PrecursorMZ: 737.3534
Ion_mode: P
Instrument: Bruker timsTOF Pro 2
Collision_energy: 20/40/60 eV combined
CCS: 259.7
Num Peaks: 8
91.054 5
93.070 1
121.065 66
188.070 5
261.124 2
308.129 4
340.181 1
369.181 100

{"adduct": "[2M+H]+", "formula": "C21H24N2O4", "fragments": "369.181 C21H25N2O4+; 308.129 C19H18NO3+; 188.070 C11H10NO2+; 121.065 C8H9O+; 91.054 C7H7+", "groups": "amide, lactam, alcohol, methoxy, benzene ring", "smiles": "COc1ccccc1CN(CCO)C(=O)c1ccc2c(c1)NC(=O)C2(C)C"}
